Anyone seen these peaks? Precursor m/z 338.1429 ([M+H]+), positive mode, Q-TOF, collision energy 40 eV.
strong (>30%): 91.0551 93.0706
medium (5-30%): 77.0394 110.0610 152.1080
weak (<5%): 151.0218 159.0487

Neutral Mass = 337.1348
Precursor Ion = C17H24NO4S+
Fragments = 93.0706 C7H9+; 91.0551 C7H7+; 77.0394 C6H5+
Diagnostic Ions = 77.0394 = phenyl
Formula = C17H23NO4S
Rdbe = 7
Groups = amide, benzene ring
Smiles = CCCOc1ccccc1NC(=O)C1CC12CCS(=O)(=O)CC2
